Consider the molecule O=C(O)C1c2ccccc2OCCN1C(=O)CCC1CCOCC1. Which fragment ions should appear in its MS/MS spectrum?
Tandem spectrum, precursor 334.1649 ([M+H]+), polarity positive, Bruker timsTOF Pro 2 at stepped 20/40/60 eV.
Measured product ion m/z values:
194.0821 100 <C10H12NO3+>
148.0766 97 <C9H10NO+>
288.1605 13 <C17H22NO3+>
95.0865 12 <C7H11+>
334.1653 7 <C18H24NO5+>
123.0815 4 <C8H11O+>
141.0919 4 <C8H13O2+>
131.0500 3 <C9H7O+>
93.0712 3 <C7H9+>
184.1341 3 <C10H18NO2+>
77.0400 3 <C6H5+>
121.0657 2 <C8H9O+>
79.0554 2 <C6H7+>
97.0656 2 <C6H9O+>
